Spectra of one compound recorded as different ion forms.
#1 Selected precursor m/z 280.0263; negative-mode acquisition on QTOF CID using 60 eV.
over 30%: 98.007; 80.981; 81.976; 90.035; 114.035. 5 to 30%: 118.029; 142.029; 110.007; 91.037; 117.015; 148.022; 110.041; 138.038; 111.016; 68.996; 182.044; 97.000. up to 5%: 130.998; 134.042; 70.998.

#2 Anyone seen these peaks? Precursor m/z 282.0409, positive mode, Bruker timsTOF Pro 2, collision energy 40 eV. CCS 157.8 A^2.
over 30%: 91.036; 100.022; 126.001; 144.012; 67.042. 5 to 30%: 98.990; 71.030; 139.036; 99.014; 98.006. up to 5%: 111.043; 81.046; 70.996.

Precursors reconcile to 281.0336 from 280.0263 as [M-H]-; 281.0336 from 282.0409 as [M+H]+.
FORMULA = C10H10F3NO3S
FRAGMENTS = from the [M-H]- precursor, 148.022 C8H6NS-; 138.038 C7H8NS-; 110.007 C5H4NS-; 98.007 C4H4NS-; 80.981 C4HS-
NAME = 5-(4,4,4-trifluoro-3-methylbutanamido)thiophene-3-carboxylic acid
SMILES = c1sc(NC(=O)CC(C)C(F)(F)F)cc1C(=O)O
